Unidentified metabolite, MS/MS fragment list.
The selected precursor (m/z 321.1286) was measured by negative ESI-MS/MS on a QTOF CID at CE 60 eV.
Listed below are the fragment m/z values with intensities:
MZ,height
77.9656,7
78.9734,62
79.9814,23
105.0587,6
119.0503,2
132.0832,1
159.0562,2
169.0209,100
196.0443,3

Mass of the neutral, [M-H]- basis: 321.1286 + 1.0073 = 322.1359 Da
Neutral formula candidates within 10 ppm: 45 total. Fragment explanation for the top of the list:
C16H22N2O3S +2.4 ppm, 100%
C10H23N6O2PS +5.6 ppm, 100%
C9H19FN8O2S +7.2 ppm, 99%
C13H26N2O3S2 -8.1 ppm, 96%
Result: C16H22N2O3S (+2.4 ppm, RDBE 7). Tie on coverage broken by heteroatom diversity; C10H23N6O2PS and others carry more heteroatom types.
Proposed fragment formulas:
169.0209 C7H7NO2S-, loss of C9H14NO
105.0587 C7H7N-, loss of C9H14NO3S
79.9814 H2NO2S-, loss of C16H19NO
78.9734 HNO2S-, loss of C16H20NO
77.9656 NO2S-, loss of C16H21NO
Bond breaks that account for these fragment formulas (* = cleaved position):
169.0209 *c1cc(C)ccc1S(N)(=O)=O
79.9814 *S(N)(=O)=O
78.9734 *S(N)(=O)=O
77.9656 *S(N)(=O)=O
Final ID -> Cc1ccc(S(N)(=O)=O)c(C(=O)N(C2CC2)C(C)C2CC2)c1 | C16H22N2O3S
